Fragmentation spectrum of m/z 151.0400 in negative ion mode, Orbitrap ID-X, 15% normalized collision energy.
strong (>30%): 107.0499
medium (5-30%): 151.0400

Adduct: [M-H]-
Candidate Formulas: C8H8O3 (-0.4 ppm), C6H10F2S (+1.0 ppm)
Formula: C8H8O3
Fragments: 107.0499 C7H7O-
Rdbe: 5
